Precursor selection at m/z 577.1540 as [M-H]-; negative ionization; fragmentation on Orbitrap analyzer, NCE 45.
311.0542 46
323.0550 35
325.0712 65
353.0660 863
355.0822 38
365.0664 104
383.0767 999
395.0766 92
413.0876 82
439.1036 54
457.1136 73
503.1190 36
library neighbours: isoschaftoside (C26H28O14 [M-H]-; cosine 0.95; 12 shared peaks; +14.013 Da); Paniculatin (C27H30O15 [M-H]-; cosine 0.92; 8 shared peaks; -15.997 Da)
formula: C27H30O14
fragments: 413.0876 C21H17O9-; 395.0766 C21H15O8-; 383.0767 C20H15O8-; 365.0664 C20H13O7-; 353.0660 C19H13O7-
class: Phenylpropanoids and polyketides / Flavonoids
np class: Shikimates and Phenylpropanoids; Flavonoids
smiles: c1(C2OC(C)C(O)C(O)C2O)c(O)c(C2OC(CO)C(O)C(O)C2O)c2oc(-c3ccc(O)cc3)cc(=O)c2c1O
name: Isoviolanthin
